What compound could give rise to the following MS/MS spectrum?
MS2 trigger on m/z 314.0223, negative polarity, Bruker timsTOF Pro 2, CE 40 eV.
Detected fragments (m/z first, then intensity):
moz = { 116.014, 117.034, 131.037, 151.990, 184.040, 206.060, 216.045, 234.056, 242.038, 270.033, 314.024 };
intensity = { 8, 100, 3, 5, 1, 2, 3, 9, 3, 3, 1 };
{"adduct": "[M-H]-", "formula": "C16H10ClNO4", "smiles": "O=C(O)c1ccc(NC(=O)c2coc3ccccc23)cc1Cl", "name": "4-(1-benzofuran-3-amido)-2-chlorobenzoic acid"}
